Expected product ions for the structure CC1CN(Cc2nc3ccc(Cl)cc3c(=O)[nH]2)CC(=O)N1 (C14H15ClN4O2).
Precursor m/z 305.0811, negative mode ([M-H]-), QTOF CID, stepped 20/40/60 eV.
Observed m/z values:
305.0815 100 C14H14ClN4O2-
193.0177 82 C9H6ClN2O-
192.0094 21
157.0404 6 C9H5N2O-
234.0445 4 C11H9ClN3O-
277.0864 4 C13H14ClN4O-
CCS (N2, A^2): 171.6
